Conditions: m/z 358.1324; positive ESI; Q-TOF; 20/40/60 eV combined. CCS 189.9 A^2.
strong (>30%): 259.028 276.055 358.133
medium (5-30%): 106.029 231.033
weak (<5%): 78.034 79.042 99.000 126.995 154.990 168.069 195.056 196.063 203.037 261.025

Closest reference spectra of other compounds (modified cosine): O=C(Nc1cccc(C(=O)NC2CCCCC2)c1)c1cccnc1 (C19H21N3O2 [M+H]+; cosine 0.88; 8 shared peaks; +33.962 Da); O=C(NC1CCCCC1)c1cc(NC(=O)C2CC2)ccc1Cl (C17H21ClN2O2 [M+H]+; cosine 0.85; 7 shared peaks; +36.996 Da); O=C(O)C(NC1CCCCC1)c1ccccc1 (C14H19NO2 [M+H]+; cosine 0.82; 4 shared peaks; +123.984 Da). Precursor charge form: [M+H]+. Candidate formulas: C19H20ClN3O2 (+2.0 ppm), C22H16FN3O (-7.3 ppm), C10H21F2N7OS2 (+9.6 ppm); 72 CHNOPSFCl formulas within 10 ppm. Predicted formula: C19H20ClN3O2. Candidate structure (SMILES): O=C(Nc1ccc(Cl)c(C(=O)NC2CCCCC2)c1)c1ccncc1.
